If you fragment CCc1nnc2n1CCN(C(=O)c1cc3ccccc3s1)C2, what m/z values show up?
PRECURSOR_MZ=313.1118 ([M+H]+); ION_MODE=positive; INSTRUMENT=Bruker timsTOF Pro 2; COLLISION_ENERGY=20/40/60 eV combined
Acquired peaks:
m/z	Abundance	Ion
89.0394	0.188
133.0113	0.314	C8H5S+
161.0064	1.000	C9H5OS+
313.1122	0.968	C16H17N4OS+
Collision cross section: 176.2
